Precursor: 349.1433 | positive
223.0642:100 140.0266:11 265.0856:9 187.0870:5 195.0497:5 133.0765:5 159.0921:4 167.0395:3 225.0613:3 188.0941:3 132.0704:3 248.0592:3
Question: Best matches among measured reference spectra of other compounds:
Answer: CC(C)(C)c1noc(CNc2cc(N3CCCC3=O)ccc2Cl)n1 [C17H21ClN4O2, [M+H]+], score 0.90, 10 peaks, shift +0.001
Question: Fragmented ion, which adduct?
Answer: [M+H]+
Question: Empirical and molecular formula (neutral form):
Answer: C17H21ClN4O2
Question: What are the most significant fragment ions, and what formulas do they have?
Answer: 265.0856 C12H14ClN4O+; 223.0642 C11H12ClN2O+; 140.0266 C7H7ClN+
Question: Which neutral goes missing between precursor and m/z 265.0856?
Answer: C5H8O
Question: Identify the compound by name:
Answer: 1-(3-{[(5-butyl-1,2,4-oxadiazol-3-yl)methyl]amino}-4-chlorophenyl)pyrrolidin-2-one
Question: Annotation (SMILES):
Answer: CCCCc1nc(CNc2cc(N3CCCC3=O)ccc2Cl)no1
Question: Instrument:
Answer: Bruker timsTOF Pro 2
Question: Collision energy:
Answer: 20/40/60 eV combined
Question: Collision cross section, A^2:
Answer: 256.6
